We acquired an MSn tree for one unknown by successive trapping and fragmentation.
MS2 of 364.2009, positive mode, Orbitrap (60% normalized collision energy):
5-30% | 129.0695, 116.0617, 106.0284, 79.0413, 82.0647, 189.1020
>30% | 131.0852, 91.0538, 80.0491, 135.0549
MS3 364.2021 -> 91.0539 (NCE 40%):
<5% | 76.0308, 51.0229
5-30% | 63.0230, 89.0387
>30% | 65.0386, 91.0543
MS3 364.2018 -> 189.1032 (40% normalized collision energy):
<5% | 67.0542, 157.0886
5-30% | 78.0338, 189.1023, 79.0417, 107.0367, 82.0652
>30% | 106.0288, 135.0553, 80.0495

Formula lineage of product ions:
C22H26N3O2+ -(C15H19N3O2)-> C7H7+
C22H26N3O2+ -(C11H13NO)-> C11H13N2O+
Adduct	[M+H]+
Formula	C22H25N3O2
Smiles	Cc1ccccc1C1(C(=O)NC2CCN(C(=O)c3ccncc3)CC2)CC1
